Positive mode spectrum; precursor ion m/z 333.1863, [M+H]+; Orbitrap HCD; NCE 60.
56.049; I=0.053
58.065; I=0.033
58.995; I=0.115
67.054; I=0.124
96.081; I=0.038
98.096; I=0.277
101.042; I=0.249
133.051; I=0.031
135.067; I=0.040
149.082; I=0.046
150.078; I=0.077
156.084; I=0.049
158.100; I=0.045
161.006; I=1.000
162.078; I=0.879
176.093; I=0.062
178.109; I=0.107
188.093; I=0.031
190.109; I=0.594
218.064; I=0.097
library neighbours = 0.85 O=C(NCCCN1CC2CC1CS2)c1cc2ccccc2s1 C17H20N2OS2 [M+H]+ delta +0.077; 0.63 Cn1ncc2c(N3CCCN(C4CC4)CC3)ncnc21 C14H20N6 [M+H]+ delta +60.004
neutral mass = 332.1783
formula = C16H24N6S
precursor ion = C16H25N6S+
fragments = 190.109 C9H12N5+, 178.109 C8H12N5+, 162.078 C7H8N5+, 150.078 C6H8N5+, 101.042 C5H9S+, 98.096 C6H12N+, 67.054 C5H7+, 58.995 C2H3S+
rdbe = 8
